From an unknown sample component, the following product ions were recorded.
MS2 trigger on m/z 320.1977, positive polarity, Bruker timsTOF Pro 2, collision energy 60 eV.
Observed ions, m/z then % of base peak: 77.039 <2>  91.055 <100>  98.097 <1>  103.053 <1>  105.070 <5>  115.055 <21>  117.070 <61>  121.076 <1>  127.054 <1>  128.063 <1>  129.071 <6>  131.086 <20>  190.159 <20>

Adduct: [M+NH4]+
Formula: C17H22N2O3
Smiles: CCc1ncoc1C(=O)N(C)Cc1cc(C)c(OC)c(C)c1
